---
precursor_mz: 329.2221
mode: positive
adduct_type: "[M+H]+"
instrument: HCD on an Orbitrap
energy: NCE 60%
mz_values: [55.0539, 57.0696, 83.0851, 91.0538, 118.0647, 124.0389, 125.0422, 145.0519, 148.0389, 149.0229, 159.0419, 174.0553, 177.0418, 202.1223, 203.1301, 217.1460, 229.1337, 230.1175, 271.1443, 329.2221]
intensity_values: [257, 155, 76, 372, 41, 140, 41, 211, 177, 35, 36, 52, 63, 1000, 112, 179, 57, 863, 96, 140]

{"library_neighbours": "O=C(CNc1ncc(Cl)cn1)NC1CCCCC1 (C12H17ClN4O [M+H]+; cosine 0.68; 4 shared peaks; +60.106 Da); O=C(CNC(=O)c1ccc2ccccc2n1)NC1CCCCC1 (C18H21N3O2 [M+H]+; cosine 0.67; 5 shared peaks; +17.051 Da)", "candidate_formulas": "C10H26F2N8O2 (+0.4 ppm), C20H28N2O2 (-0.8 ppm), C17H32ClF3 (+1.1 ppm), C13H25FN8O (+3.9 ppm); 11 CHNOPSFCl formulas within 5 ppm", "formula": "C20H28N2O2", "fragments": "230.1175 C14H16NO2+, 202.1223 C13H16NO+, 91.0538 C7H7+", "smiles": "c1(C2=NC(C(C)(C)C)CO2)cccc(C2=NC(C(C)(C)C)CO2)c1"}
